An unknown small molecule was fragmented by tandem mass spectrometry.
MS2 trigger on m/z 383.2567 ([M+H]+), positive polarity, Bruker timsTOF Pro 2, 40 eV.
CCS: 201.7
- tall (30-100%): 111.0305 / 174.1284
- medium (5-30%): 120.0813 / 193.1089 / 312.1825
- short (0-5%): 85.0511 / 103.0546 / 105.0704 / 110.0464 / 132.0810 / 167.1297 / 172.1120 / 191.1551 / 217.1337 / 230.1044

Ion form [M+H]+; neutral M computed as 383.2567 - 1.0073 = 382.2494.
10 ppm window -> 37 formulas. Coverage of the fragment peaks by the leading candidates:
C18H31FN6O2 +0.4 ppm, 93%
C19H35N4O2P -0.9 ppm, 91%
C20H35ClN4O -1.3 ppm, 91%
C21H30N6O +3.4 ppm, 98%
C18H34N6OS -5.4 ppm, 92%
Taking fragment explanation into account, C21H30N6O ranks highest (+3.4 ppm; RDBE 10).
Peak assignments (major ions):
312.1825 C17H22N5O+, loss of pyrrolidine (C4H9N)
230.1044 C11H12N5O+, loss of C10H19N
193.1089 C9H13N4O+, loss of C12H18N2
174.1284 C12H16N+, loss of C9H15N5O
120.0813 C8H10N+, loss of C13H21N5O
111.0305 C3H3N4O+, loss of C18H28N2
105.0704 C8H9+, loss of C13H22N6O
Likely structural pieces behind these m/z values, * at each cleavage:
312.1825 *CC(NC(=O)Nc1ncn(C2CCCCC2)n1)c1ccccc1
230.1044 *CC(NC(=O)Nc1ncn(*)n1)c1ccccc1
193.1089 *C(=O)Nc1ncn(C2CCCCC2)n1
174.1284 *C(CN1CCCC1)c1ccccc1
Output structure O=C(Nc1ncn(C2CCCCC2)n1)NC(CN1CCCC1)c1ccccc1, formula C21H30N6O.
